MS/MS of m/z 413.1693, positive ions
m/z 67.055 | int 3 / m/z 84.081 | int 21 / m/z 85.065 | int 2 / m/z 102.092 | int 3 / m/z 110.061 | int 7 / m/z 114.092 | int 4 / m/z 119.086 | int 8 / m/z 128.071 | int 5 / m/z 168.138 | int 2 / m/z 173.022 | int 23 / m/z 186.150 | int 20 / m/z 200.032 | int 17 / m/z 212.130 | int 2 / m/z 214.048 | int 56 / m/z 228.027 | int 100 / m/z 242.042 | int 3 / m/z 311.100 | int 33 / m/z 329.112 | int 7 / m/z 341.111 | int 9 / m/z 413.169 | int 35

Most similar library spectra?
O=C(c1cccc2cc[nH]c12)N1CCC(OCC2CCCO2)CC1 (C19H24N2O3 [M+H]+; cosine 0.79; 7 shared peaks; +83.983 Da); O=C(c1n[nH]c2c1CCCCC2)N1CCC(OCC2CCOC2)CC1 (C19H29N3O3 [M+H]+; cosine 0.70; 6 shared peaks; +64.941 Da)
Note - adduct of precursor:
[M+H]+
Anyone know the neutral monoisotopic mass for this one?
412.1610
Top-ranked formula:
C20H23F3N2O4
Q: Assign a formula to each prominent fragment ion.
311.100 C15H14F3N2O2+, 228.027 C10H5F3NO2+, 84.081 C5H10N+
Diagnostic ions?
84.081 = tetrahydropyridinium (piperidine type)
Best-matching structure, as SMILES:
O=C(c1cc2ccc(OC(F)(F)F)cc2[nH]1)N1CCC(OC2CCOCC2)CC1
MS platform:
Bruker timsTOF Pro 2
Collision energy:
20/40/60 eV combined
CCS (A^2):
199.8
